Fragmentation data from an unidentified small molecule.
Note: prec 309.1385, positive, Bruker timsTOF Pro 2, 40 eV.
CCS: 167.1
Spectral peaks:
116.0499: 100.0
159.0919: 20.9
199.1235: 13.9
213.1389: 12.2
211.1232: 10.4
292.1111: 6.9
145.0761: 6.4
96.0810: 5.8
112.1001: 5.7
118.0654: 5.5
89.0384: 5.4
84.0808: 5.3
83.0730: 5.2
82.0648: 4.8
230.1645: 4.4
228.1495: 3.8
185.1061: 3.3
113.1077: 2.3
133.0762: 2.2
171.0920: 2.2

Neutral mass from [M+H]+: 309.1385 - 1.0073 = 308.1312 Da.
Elemental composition C14H20N4O2S (+1.7 ppm, RDBE 7), picked from 33 formulas within 10 ppm.
Interpretation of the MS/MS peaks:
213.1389 C14H17N2+, loss of H4N2O2S
211.1232 C14H15N2+, loss of H6N2O2S
199.1235 C13H15N2+, loss of CH6N2O2S
159.0919 C10H11N2+, loss of C4H10N2O2S
116.0499 C8H6N+, loss of C6H15N3O2S
Fragment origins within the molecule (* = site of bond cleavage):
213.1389 *CC1CCCN(Cc2ccccc2C#N)C1
211.1232 *CC1CCCN(Cc2ccccc2C#N)C1
199.1235 *C1CCCN(Cc2ccccc2C#N)C1
116.0499 *Cc1ccccc1C#N
Structure: N#Cc1ccccc1CN1CCCC(CNS(N)(=O)=O)C1 (C14H20N4O2S).
